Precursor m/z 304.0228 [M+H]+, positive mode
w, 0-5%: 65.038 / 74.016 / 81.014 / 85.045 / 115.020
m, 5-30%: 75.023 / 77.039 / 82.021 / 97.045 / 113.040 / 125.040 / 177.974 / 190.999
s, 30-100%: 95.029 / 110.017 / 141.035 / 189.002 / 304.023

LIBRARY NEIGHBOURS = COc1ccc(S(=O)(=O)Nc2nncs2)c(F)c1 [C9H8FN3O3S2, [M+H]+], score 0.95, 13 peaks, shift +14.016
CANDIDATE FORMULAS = C9H10Cl2F3N3O (+0.7 ppm), C12H6ClN5O3 (-1.3 ppm), C10H10FN3O3S2 (+2.5 ppm), C9H13Cl2F2N3S (-6.6 ppm); 61 CHNOPSFCl formulas within 10 ppm
FORMULA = C10H10FN3O3S2
FRAGMENTS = 189.002 C7H6FO3S+, 113.040 C6H6FO+, 95.029 C6H4F+
GROUPS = methoxy, sulfonamide, benzene ring, aryl fluoride
SMILES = COc1ccc(S(=O)(=O)Nc2nnc(C)s2)c(F)c1
INSTRUMENT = Bruker timsTOF Pro 2
COLLISION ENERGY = stepped 20/40/60 eV
CCS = 159.8
